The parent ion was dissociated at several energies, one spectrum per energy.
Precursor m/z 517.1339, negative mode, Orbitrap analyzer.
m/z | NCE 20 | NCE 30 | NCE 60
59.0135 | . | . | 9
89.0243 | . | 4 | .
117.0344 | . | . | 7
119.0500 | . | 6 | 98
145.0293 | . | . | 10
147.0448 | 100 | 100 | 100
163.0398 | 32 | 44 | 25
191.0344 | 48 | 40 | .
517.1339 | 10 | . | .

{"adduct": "[M-H]-", "fragments": "191.0344 C10H7O4-, 163.0398 C9H7O3-, 147.0448 C9H7O2-, 119.0500 C8H7O-", "formula": "C25H26O12", "smiles": "O=C(C=Cc1ccc(O)cc1)OCC1=CC2OC(=O)C3=COC(OC4OC(CO)C(O)C(O)C4O)C1C32", "name": "10-O-Coumaroyl-10-O-deacetylasperuloside"}
